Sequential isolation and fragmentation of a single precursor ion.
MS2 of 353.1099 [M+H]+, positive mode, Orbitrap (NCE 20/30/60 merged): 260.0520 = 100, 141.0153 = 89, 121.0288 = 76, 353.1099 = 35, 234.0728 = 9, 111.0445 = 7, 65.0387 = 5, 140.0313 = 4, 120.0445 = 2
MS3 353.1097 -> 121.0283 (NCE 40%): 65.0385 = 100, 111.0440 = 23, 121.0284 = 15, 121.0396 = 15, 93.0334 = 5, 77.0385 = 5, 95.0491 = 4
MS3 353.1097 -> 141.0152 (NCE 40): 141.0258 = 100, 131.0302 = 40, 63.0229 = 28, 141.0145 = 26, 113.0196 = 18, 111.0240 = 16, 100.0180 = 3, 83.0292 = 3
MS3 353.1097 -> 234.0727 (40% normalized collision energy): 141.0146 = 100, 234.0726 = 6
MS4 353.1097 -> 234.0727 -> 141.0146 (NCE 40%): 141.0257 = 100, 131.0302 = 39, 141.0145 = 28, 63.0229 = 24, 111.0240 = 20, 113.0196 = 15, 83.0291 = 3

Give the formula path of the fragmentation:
C20H15F2N2O2+ -(C13H12N2O)-> C7H3F2O+
C20H15F2N2O2+ -(C7H5NO)-> C13H10F2NO+ -(C6H7N)-> C7H3F2O+
1. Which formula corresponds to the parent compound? C20H14F2N2O2
2. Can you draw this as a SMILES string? c1(F)ccc(F)c(C(=O)Nc2ccc(C(=O)Nc3ccccc3)cc2)c1
